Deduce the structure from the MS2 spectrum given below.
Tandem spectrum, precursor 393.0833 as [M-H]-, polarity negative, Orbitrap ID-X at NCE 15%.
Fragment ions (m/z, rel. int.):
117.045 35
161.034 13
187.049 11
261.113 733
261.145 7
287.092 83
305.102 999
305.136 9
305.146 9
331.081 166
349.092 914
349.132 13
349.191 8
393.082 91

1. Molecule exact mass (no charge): 394.0913
2. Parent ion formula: C19H13N4O6-
3. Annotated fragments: 349.092 C18H13N4O4-; 305.102 C17H13N4O2-; 261.113 C16H13N4-
4. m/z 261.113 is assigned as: C16H13N4-
5. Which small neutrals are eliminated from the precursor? CO2 (carbon dioxide) to 349.092
6. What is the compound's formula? C19H14N4O6
7. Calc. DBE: 15
8. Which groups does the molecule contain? carboxylic acid; aniline nitrogen; benzene ring; pyrimidine
9. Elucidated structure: O=C(O)c1cc(Nc2ccccc2C(=O)O)nc(Nc2ccccc2C(=O)O)n1
